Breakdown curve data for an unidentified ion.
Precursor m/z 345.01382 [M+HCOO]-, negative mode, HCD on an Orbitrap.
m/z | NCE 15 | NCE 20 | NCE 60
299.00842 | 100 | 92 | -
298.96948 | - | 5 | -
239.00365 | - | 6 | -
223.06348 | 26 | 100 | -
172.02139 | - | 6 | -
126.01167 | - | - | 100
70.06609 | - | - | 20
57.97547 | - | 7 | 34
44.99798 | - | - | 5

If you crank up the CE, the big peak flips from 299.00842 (C12H12ClN2OS2-) to 126.01167 (C6H5ClN-).
Provide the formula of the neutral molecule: C12H13ClN2OS2. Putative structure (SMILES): O=C(CCSC1=NCCS1)Nc1ccc(Cl)cc1.
